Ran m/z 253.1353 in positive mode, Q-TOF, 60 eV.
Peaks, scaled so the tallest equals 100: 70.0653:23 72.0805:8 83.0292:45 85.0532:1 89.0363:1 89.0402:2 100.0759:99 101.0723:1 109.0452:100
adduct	[M+H]+
neutral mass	252.1274
precursor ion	C13H18FN2O2+
fragments	109.0452 C7H6F+; 100.0759 C5H10NO+; 72.0805 C4H10N+; 70.0653 C4H8N+
diagnostic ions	109.0452 = fluorobenzyl; 100.0759 = methylene-morpholinium
formula	C13H17FN2O2
rdbe	6
groups	amide; tertiary amine; benzene ring; morpholine; aryl fluoride
smiles	O=C(CN1CCOCC1)NCc1ccc(F)cc1
